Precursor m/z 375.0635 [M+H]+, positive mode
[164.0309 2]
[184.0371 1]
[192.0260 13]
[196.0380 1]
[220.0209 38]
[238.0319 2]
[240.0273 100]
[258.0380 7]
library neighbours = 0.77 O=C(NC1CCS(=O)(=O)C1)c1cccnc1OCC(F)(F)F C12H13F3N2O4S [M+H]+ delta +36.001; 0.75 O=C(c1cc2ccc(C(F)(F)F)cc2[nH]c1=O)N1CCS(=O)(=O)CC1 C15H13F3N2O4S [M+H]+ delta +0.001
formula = C15H13F3N2O4S
smiles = O=C(c1cc2cccc(C(F)(F)F)c2[nH]c1=O)N1CCS(=O)(=O)CC1
instrument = Bruker timsTOF Pro 2
collision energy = 40 eV
